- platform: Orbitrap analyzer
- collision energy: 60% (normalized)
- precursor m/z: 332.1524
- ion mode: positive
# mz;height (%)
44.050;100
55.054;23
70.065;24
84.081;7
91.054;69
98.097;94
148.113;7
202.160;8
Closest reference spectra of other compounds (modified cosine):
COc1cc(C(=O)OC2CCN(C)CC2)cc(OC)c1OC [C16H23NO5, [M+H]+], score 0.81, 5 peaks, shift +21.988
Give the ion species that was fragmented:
[M+H]+
Formula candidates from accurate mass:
C18H22ClN3O (0.0 ppm), C9H26N5O4PS (+2.5 ppm), C16H26FNOS2 (+3.4 ppm), C10H20F3N5O4 (-4.9 ppm); 20 CHNOPSFCl formulas within 5 ppm
Which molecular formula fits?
C18H22ClN3O
Which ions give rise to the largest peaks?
98.097 C6H12N+, 91.054 C7H7+, 70.065 C4H8N+, 55.054 C4H7+, 44.050 C2H6N+
Diagnostic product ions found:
91.054 = benzyl/tropylium; 84.081 = tetrahydropyridinium (piperidine type)
What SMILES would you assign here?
Clc1cnc(OC2CCN(CCCc3ccccc3)CC2)nc1
